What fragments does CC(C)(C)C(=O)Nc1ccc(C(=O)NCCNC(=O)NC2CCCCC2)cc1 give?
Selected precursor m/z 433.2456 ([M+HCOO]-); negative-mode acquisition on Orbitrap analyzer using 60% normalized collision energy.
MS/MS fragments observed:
above 30% of base peak: 262.154,176.107 [C9H12N4-]
5-30%: 245.128,41.998 [CNO-],44.998,85.040,215.117
below 5%: 178.097
